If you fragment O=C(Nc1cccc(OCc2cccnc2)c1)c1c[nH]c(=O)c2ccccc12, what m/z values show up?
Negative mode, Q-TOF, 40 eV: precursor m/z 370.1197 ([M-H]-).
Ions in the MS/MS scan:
277.0611; 100 | 144.0470; 38 (C9H6NO-) | 278.0712; 25 | 107.0374; 23 (C6H5NO-) | 224.0650; 9 | 223.0650; 8
